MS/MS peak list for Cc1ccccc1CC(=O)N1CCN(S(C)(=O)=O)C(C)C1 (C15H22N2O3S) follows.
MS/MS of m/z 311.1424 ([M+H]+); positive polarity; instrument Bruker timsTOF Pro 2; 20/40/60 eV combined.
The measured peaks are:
311.1428|258, 179.0857|710, 105.0705|999, 103.0548|86, 101.1079|67, 85.0762|167, 79.0545|82, 77.0388|103
Collision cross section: 166.6
